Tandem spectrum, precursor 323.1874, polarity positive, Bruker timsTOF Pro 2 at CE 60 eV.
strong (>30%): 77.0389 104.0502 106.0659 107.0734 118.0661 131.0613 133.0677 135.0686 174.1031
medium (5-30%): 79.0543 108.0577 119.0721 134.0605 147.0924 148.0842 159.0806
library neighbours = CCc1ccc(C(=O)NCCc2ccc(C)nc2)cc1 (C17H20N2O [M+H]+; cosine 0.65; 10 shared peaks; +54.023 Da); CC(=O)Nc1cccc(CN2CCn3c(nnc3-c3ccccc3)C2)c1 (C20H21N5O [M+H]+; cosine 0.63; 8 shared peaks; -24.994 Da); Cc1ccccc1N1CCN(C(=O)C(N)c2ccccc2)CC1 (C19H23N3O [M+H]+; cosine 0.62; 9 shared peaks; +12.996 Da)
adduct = [M+H]+
neutral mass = 322.1794
formula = C19H22N4O
diagnostic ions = 77.0389 = phenyl
smiles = COc1cccc(N2CCN(c3nc(C)cc(C)c3C#N)CC2)c1
name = 2-[4-(3-methoxyphenyl)piperazin-1-yl]-4,6-dimethylpyridine-3-carbonitrile
